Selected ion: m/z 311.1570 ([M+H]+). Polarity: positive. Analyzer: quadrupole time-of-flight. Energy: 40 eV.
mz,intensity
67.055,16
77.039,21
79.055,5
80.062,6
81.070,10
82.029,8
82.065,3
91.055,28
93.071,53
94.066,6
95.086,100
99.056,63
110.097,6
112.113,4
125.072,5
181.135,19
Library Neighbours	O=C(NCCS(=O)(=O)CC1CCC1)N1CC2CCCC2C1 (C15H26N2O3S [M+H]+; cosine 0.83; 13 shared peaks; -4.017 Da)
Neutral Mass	310.1493
Candidate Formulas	C16H20F2N2O2 (+1.4 ppm), C10H22N4O7 (+2.8 ppm), C22H18N2 (+8.8 ppm), C14H19F5N2 (+9.3 ppm); 27 CHNOPSFCl formulas within 10 ppm
Formula	C16H20F2N2O2
Precursor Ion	C16H21F2N2O2+
Smiles	O=C(NCCOc1ccc(F)cc1F)N1CC(CC2CC2)C1
Name	3-(cyclopropylmethyl)-N-[2-(2,4-difluorophenoxy)ethyl]azetidine-1-carboxamide
